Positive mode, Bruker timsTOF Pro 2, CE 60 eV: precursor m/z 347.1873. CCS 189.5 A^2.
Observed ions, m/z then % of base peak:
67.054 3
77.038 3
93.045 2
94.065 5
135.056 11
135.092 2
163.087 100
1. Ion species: [M+H]+
2. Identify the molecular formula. C21H22N4O
3. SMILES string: Cn1nc(C(=O)Nc2ccccc2Cc2cccnc2)c2c1CCCC2
